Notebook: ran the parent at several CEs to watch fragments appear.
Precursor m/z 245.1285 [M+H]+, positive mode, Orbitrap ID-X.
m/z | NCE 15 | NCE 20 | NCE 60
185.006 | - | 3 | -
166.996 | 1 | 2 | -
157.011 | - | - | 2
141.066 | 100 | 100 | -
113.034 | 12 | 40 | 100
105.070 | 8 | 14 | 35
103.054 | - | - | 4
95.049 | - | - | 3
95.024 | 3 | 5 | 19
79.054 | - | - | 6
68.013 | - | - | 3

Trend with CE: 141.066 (C6H9N2O2+) dominant early, 113.034 (C4H5N2O2+) dominant late.
{"fragments": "141.066 C6H9N2O2+; 113.034 C4H5N2O2+; 105.070 C8H9+; 95.024 C4H3N2O+", "formula": "C14H16N2O2", "smiles": "CCOC(=O)c1cncn1C(C)c1ccccc1", "name": "Etomidate"}
